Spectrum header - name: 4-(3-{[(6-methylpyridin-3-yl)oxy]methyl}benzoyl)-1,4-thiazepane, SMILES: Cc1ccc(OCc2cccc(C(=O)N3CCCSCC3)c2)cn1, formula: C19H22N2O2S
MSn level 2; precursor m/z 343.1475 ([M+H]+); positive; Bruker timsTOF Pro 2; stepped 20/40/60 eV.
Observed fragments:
peak_mz;rel_int
343.148;999
118.042;660
90.047;510
226.087;496
119.049;312
91.055;267
89.039;111
198.092;47
234.095;24
CCS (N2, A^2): 177.1
